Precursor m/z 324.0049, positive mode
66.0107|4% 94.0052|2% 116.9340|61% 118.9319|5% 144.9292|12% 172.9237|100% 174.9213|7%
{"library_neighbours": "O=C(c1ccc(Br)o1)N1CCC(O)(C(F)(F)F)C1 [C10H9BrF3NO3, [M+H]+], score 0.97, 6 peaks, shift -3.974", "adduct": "[M+H]+", "formula": "C11H12BrF2NO3", "precursor_ion": "C11H13BrF2NO3+", "rdbe": "5", "smiles": "FC1(F)CCN(C(=O)c2ccc(Br)o2)CC1CO", "instrument": "Bruker timsTOF Pro 2", "collision_energy": "60 eV", "ccs": "157.4"}
